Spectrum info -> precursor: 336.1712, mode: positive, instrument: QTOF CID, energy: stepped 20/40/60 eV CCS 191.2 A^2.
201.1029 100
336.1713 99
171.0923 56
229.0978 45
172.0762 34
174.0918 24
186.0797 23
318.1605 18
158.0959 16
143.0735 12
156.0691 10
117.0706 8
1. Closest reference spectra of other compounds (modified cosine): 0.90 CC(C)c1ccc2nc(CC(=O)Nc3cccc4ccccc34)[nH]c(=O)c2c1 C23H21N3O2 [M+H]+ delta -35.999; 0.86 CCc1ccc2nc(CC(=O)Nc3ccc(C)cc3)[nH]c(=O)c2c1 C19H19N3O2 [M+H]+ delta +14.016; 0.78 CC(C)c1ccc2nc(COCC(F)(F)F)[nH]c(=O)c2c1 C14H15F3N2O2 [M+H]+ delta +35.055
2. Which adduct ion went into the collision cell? [M+H]+
3. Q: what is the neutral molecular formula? C20H21N3O2
4. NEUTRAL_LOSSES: H2O (water) to 318.1605
5. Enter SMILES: Cc1ccc(NC(=O)Cc2nc3ccc(C(C)C)cc3c(=O)[nH]2)cc1
